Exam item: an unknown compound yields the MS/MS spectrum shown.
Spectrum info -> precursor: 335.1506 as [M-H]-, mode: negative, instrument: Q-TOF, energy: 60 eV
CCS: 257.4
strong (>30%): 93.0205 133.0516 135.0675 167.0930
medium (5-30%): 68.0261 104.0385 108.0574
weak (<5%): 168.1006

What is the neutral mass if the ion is [M-H]-? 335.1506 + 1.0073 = 336.1579 Da.
Mass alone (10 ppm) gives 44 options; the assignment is C19H20N4O2, error -2.2 ppm, RDBE 12.
Diagnostic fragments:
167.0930 C7H11N4O-, loss of C12H8O
135.0675 C6H7N4-, loss of C13H12O2
133.0516 C6H5N4-, loss of C13H14O2
108.0574 C5H6N3-, loss of C14H13NO2
104.0385 C6H4N2-, loss of C13H15N2O2
93.0205 C3HN4-, loss of C16H18O2
68.0261 C2H2N3-, loss of C17H17NO2
Thus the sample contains 1-[(2S,4R)-4-methoxy-2-(1H-1,2,4-triazol-5-yl)pyrrolidin-1-yl]-2-(naphthalen-2-yl)ethan-1-one (C19H20N4O2), drawn as COC1CC(c2ncn[nH]2)N(C(=O)Cc2ccc3ccccc3c2)C1.
